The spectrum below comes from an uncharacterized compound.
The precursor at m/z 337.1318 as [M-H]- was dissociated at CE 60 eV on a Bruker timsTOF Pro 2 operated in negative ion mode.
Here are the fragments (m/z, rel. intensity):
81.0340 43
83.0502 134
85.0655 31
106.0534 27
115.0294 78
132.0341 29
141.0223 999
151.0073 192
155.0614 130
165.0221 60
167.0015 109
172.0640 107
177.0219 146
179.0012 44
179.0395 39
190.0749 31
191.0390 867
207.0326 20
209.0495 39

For [M-H]- the neutral molecule weighs 337.1318 + 1.0073 = 338.1391.
Formula: C17H23ClN2O3, -1.9 ppm, RDBE 7 (one of 53 candidates at 10 ppm).
My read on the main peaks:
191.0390 C10H8ClN2-, loss of C7H14O3
177.0219 C9H6ClN2-, loss of C8H16O3
172.0640 C10H8N2O-, loss of C7H14ClO2
167.0015 C7H4ClN2O-, loss of C10H18O2
151.0073 C7H4ClN2-, loss of C10H18O3
141.0223 C6H6ClN2-, loss of C11H16O3
83.0502 C5H7O-, loss of C12H15ClN2O2
Identified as c1(Cl)ccc(NC(C)=O)c(NC(=O)C(CC)OC2CCCC2)c1 (molecular formula C17H23ClN2O3).
